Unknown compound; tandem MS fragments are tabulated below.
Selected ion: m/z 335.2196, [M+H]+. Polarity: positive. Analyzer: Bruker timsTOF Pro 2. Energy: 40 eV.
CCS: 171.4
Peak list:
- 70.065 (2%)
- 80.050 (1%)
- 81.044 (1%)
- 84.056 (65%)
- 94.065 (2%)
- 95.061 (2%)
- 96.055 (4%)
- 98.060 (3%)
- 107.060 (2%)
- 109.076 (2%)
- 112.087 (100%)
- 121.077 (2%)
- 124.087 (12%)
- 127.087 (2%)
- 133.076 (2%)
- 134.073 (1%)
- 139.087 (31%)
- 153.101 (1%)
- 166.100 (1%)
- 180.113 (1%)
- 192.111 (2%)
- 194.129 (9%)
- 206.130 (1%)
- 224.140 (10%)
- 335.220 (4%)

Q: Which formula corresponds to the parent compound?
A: C16H26N6O2
Q: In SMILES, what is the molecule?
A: CCn1nnc(C)c1CNC1CCOC1c1cnn(CCOC)c1
